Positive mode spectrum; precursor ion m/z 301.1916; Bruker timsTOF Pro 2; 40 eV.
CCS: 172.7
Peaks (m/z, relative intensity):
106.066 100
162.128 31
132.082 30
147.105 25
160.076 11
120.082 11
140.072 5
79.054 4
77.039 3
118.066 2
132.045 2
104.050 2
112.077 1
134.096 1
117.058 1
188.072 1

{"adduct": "[M+H]+", "formula": "C18H24N2O2", "smiles": "C1C(=O)N(c2ccccc2C(C)CC)CC1C(=O)NC1CC1"}
